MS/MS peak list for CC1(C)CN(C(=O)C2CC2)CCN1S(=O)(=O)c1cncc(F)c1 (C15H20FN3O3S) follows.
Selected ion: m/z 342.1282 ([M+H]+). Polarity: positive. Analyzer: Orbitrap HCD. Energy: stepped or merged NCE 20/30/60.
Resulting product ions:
69.033/100 <C4H5O+>, 274.102/58 <C11H17FN3O2S+>, 342.127/38 <C15H21FN3O3S+>, 114.035/10, 96.025/7 <C5H3FN+>,
41.039/6 <C3H5+>, 84.081/5 <C5H10N+>, 166.122/5 <C10H16NO+>, 72.081/5 <C4H10N+>, 300.107/4,
55.054/4 <C4H7+>, 230.040/3 <C8H9FN3O2S+>, 53.002/3 <C3HO+>
